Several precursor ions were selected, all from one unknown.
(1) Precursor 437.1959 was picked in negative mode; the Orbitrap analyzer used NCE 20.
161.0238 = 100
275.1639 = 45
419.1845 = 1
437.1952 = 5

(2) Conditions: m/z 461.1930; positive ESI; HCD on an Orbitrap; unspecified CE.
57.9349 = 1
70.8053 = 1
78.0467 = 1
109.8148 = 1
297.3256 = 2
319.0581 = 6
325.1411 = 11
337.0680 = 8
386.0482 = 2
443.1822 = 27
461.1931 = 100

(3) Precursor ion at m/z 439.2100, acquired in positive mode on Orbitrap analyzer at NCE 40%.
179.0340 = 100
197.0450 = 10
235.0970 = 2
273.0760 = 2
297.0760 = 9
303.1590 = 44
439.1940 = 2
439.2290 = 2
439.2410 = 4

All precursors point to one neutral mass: 438.2032 from 437.1959 as [M-H]-, 438.2038 from 461.1930 as [M+Na]+, 438.2027 from 439.2100 as [M+H]+.
- State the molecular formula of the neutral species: C26H30O6
- Product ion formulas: from the [M+Na]+ precursor, 443.1822 C26H28NaO5+; 337.0680 C17H14NaO6+; 325.1411 C18H22NaO4+; 319.0581 C17H12NaO5+
- NP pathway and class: Shikimates and Phenylpropanoids > Flavonoids > Flavanones
- Connectivity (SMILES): COc1cc(O)c(CC(CC=C(C)C)C(=C)C)c2c1C(=O)CC(c1ccc(O)cc1O)O2
- Structure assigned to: Kurarinone
